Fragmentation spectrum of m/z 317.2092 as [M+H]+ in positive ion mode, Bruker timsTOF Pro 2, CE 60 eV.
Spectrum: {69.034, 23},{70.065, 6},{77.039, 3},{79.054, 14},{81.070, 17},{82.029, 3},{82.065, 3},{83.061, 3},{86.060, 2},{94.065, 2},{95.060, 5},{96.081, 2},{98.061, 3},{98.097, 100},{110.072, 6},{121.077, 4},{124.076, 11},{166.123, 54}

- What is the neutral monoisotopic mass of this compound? 316.2012
- What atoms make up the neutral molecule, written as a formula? C16H24N6O
- What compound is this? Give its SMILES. Cc1cnn(CC2CCCCN2C(=O)CCCn2cncn2)c1
- Name: 1-{2-[(4-methyl-1H-pyrazol-1-yl)methyl]piperidin-1-yl}-4-(1H-1,2,4-triazol-1-yl)butan-1-one
